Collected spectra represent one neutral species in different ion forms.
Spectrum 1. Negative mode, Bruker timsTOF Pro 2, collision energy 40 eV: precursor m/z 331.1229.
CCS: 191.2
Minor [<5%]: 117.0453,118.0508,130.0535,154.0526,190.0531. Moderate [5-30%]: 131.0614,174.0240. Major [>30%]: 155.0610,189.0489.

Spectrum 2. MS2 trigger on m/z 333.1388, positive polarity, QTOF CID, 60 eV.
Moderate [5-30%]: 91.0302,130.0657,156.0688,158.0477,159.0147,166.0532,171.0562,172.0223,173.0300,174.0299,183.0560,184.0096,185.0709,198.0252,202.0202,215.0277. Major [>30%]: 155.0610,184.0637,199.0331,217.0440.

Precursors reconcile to 332.1302 from 331.1229 as [M-H]-, 332.1315 from 333.1388 as [M+H]+.
Formula:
C16H20N4O2S
Assign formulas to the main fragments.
from the [M+H]+ precursor, 217.0440 C11H9N2OS+; 202.0202 C10H6N2OS+; 199.0331 C11H7N2S+; 173.0300 C10H7NS+; 172.0223 C10H6NS+
Library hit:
(2S)-N,N-dimethyl-2-({[2-(5-methylthiophen-2-yl)pyridin-3-yl]carbamoyl}amino)propanamide
What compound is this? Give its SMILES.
Cc1ccc(-c2ncccc2NC(=O)NC(C)C(=O)N(C)C)s1
